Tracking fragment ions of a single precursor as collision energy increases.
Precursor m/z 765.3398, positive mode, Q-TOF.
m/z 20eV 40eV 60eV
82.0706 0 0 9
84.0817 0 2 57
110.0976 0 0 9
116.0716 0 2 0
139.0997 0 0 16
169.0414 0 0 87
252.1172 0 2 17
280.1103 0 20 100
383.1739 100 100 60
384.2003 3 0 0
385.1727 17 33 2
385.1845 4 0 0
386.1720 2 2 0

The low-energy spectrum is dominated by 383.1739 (C19H28ClN2O4+), the high-energy spectrum by 280.1103 (C15H19ClNO2+).
adduct: [2M+H]+
fragments: 383.1739 C19H28ClN2O4+, 280.1103 C15H19ClNO2+, 169.0414 C9H10ClO+, 84.0817 C5H10N+
formula: C19H27ClN2O4
name: 2-({1-[2-(2-chloro-5-methylphenoxy)propanoyl]piperidin-4-yl}(ethyl)amino)acetic acid
smiles: CCN(CC(=O)O)C1CCN(C(=O)C(C)Oc2cc(C)ccc2Cl)CC1
